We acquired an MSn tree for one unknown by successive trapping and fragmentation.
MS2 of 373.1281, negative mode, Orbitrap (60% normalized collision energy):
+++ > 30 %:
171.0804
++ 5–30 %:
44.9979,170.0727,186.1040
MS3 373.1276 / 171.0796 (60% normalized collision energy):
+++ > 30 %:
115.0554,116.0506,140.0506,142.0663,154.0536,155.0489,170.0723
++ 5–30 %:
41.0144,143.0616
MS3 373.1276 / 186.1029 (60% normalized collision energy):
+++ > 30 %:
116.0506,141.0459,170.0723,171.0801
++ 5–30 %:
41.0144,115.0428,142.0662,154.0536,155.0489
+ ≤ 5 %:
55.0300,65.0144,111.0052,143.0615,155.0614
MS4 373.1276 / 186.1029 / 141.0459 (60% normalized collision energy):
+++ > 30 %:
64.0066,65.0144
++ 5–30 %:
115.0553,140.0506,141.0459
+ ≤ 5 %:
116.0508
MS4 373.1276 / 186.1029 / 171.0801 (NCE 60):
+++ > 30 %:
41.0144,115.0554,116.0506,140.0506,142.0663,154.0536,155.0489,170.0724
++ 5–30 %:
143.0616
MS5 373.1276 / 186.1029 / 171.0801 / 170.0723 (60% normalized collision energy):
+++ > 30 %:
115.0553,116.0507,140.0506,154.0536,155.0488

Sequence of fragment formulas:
C19H16F3N4O-, minus C9H7F3NO gives C10H9N3-
C19H16F3N4O-, minus C8H4F3NO gives C11H12N3-, minus C2H7N gives C9H5N2-
C19H16F3N4O-, minus C8H4F3NO gives C11H12N3-, minus CH3 gives C10H9N3-, minus H gives C10H8N3-
ADDUCT	[M-H]-
FORMULA	C19H17F3N4O
SMILES	Cc1nn(C)c(NC(=O)NCc2cc(F)c(F)c(F)c2)c1-c1ccccc1
